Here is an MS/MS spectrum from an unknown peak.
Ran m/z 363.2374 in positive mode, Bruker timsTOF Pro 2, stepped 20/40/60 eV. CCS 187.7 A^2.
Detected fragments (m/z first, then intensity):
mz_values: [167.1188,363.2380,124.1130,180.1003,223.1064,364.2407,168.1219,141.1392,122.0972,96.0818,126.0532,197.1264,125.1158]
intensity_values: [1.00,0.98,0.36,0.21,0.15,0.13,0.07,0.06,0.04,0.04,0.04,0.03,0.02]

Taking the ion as [M+H]+, the neutral mass is 363.2374 - 1.0073 = 362.2301 Da.
Of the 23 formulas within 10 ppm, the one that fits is C17H29F3N4O (+2.1 ppm, RDBE 4).
Here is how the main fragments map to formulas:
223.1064 C9H14F3N2O+, loss of C8H16N2
180.1003 C8H13F3N+, loss of C9H17N3O
167.1188 C9H15N2O+, loss of C8H15F3N2
141.1392 C8H17N2+, loss of C9H13F3N2O
126.0532 C4H7F3N+, loss of C13H23N3O
124.1130 C8H14N+, loss of C9H16F3N3O
96.0818 C6H10N+, loss of C11H20F3N3O
Matched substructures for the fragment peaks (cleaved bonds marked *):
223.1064 *C(=O)NCC1CCN(CC(F)(F)F)CC1
180.1003 *CC1CCN(CC(F)(F)F)CC1
167.1188 *C(=O)NC1CCN(C2CC2)CC1
141.1392 *NC1CCN(C2CC2)CC1
With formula C17H29F3N4O, the structure that explains the spectrum is O=C(NCC1CCN(CC(F)(F)F)CC1)NC1CCN(C2CC2)CC1.
